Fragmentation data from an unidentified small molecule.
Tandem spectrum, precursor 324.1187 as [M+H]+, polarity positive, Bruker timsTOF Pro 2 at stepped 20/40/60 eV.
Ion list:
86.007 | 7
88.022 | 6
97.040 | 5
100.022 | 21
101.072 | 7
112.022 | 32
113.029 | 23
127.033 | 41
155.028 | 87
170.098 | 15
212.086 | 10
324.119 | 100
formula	C15H18FN3O2S
smiles	Cc1ncc(CNC(=O)NCC(C)Oc2ccccc2F)s1
name	1-[2-(2-fluorophenoxy)propyl]-3-[(2-methyl-1,3-thiazol-5-yl)methyl]urea
